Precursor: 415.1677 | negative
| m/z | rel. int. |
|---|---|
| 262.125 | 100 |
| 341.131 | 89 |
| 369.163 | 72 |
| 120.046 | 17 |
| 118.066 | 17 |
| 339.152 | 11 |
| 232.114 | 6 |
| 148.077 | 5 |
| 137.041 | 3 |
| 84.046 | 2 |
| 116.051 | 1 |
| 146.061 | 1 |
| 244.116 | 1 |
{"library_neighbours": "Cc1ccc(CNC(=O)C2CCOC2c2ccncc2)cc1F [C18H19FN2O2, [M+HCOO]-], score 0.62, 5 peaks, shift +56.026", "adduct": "[M+HCOO]-", "formula": "C21H23FN2O3", "fragments": "369.163 C21H22FN2O3-; 341.131 C19H18FN2O3-; 262.125 C15H17FNO2-", "neutral_losses": "CH2O2 (formic acid from the adduct) to 369.163", "smiles": "O=C(NC1CCOC(c2ccc(F)cc2)C1)C1CCOC1c1cccnc1", "name": "(2S,3S)-N-[2-(4-fluorophenyl)oxan-4-yl]-2-(pyridin-3-yl)oxolane-3-carboxamide", "instrument": "Bruker timsTOF Pro 2", "collision_energy": "40 eV", "ccs": "197.7"}
